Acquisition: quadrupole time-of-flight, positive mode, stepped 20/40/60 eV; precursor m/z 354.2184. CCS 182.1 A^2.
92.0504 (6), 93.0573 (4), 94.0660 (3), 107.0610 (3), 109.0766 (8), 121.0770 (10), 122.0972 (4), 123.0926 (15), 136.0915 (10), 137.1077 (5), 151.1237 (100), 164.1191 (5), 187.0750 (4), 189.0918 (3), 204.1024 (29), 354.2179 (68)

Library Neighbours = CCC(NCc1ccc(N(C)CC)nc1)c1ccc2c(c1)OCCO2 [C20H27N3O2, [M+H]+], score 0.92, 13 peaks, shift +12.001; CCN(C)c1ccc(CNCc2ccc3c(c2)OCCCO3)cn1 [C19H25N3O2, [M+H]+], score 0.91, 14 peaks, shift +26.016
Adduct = [M+H]+
Formula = C21H27N3O2
Fragments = 204.1024 C12H14NO2+; 151.1237 C9H15N2+; 123.0926 C7H11N2+; 121.0770 C7H9N2+; 109.0766 C6H9N2+
Rdbe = 10
Smiles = CCN(C)c1ccc(CNC(c2ccc3c(c2)OCCO3)C2CC2)cn1
